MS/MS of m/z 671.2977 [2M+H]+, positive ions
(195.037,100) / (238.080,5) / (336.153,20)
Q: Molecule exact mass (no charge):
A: 335.1445
Q: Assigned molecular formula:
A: C17H19F2N3O2
Q: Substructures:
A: amide, benzene ring, morpholine, imidazole
Q: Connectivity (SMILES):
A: O=C(c1ccc2[nH]c(C(F)F)nc2c1)N1CCOCC1C1CCC1
Q: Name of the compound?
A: 5-(3-cyclobutylmorpholine-4-carbonyl)-2-(difluoromethyl)-1H-1,3-benzodiazole
Q: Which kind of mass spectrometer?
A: Bruker timsTOF Pro 2
Q: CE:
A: 60 eV
Q: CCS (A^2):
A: 252.7
